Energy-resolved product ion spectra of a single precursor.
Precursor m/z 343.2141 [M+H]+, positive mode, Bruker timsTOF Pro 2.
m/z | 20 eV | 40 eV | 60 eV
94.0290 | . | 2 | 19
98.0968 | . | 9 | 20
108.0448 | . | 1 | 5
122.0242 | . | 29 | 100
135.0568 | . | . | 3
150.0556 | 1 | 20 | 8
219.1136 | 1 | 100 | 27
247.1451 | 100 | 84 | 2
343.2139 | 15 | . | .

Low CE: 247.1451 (C14H19N2O2+) most intense. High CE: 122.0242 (C6H4NO2+) most intense.
1. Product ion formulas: 247.1451 C14H19N2O2+; 219.1136 C12H15N2O2+; 150.0556 C8H8NO2+; 122.0242 C6H4NO2+; 98.0968 C6H12N+; 94.0290 C5H4NO+
2. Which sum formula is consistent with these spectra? C19H26N4O2
3. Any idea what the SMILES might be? CCOc1ccc(C(=O)N2CCCCC2Cn2nc(C)cc2C)cn1
